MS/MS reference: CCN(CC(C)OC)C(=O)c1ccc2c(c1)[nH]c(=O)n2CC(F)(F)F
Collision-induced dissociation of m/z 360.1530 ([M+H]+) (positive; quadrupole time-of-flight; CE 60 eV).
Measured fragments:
- SHORT (below 5%): 117.0452 [C7H5N2+], 195.0373
- MEDIUM (5-30%): 118.0534, 137.0518, 140.0315, 146.0484, 147.0385, 151.0315, 167.0428
- TALL (above 30% of base peak): 165.0470, 187.0488 [C8H6F3N2+], 215.0434 [C9H6F3N2O+], 243.0392 [C10H6F3N2O2+]
